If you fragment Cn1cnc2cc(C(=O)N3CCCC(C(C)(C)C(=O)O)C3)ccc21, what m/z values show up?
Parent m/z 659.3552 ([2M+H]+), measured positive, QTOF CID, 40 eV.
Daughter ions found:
30-100%: 330.1820
5-30%: 159.0557
